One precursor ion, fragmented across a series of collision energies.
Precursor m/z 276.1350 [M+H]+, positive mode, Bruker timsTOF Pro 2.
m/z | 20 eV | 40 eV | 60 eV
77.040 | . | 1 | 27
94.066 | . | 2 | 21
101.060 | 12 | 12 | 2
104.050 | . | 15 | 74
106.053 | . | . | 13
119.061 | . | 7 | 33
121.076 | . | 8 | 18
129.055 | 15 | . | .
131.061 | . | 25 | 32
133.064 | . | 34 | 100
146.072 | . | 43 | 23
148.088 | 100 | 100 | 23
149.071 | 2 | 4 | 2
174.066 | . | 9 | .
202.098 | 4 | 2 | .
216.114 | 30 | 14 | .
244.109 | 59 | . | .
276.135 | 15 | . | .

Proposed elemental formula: C14H17N3O3. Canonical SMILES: COC(=O)CCCC(=O)Nc1cc(C)c2cn[nH]c2c1.
